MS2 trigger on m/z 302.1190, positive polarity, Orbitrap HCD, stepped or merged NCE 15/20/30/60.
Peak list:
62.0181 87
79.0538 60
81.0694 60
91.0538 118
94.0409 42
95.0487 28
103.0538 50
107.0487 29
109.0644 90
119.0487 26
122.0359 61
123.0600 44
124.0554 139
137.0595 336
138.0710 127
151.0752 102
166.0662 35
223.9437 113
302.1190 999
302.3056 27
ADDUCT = [M+H]+
FORMULA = C17H16FNO3
FRAGMENTS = 151.0752 C9H11O2+, 138.0710 C8H9FN+, 137.0595 C8H9O2+, 124.0554 C7H7FN+, 122.0359 C7H6O2+, 109.0644 C7H9O+, 91.0538 C7H7+, 79.0538 C6H7+
DIAGNOSTIC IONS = 91.0538 = benzyl/tropylium
GROUPS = lactam, methoxy, benzene ring, aryl fluoride
SMILES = COc1cccc2c1OC(C)C(=O)N(c1ccccc1F)C2
